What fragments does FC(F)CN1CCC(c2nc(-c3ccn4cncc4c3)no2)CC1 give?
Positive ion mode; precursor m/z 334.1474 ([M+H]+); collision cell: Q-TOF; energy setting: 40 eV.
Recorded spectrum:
| m/z | rel. int. | ion |
|---|---|---|
| 334.148 | 999 | C16H18F2N5O+ |
| 256.133 | 363 | C14H16N4O+ |
| 176.089 | 328 |  |
| 173.067 | 94 |  |
| 160.052 | 585 |  |
| 159.069 | 172 |  |
| 158.078 | 184 |  |
| 148.094 | 438 | C7H12F2N+ |
| 146.078 | 267 | C7H10F2N+ |
| 145.069 | 255 |  |
| 144.060 | 687 |  |
| 133.040 | 118 | C7H5N2O+ |
| 132.058 | 105 |  |
| 120.063 | 108 | C5H8F2N+ |
| 96.082 | 104 | C6H10N+ |
CCS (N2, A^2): 188.7
